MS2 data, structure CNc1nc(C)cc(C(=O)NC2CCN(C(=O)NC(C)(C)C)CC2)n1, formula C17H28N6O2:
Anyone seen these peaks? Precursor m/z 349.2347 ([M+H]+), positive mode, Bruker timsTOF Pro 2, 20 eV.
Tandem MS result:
**high (>30%)** 250.1667 [C12H20N5O+], 293.1723 [C13H21N6O2+], 276.1459 [C13H18N5O2+], 193.0725
**mid (5-30%)** 349.2351 [C17H29N6O2+], 167.0933 [C7H11N4O+], 232.1562 [C12H18N5+], 84.0815 [C5H10N+]
**low (<5%)** 233.1420 [C12H17N4O+], 149.0826 [C7H9N4+]
